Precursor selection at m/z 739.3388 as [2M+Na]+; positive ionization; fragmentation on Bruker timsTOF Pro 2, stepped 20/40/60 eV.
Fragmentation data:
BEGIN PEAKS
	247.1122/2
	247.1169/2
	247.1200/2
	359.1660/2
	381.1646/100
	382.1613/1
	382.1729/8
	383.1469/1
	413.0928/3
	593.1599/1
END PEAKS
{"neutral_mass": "358.1753", "formula": "C17H22N6O3", "fragments": "381.1646 C17H22N6NaO3+", "rdbe": "10", "smiles": "[nH]1nc(C(=O)N2CCOC(CNc3nccn(C)c3=O)C2)c2c1CCC2"}
